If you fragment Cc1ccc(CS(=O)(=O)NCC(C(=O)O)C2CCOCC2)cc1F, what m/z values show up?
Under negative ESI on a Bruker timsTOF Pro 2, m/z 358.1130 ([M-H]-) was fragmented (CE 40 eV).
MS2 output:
mzs = [78.9729, 143.0709, 172.0977, 184.0231, 202.0341]
intensities = [0.519, 0.060, 0.367, 0.023, 1.000]
assignment = ["HNO2S-", "C7H11O3-", "C8H14NO3-", "", "C8H9FNO2S-"]
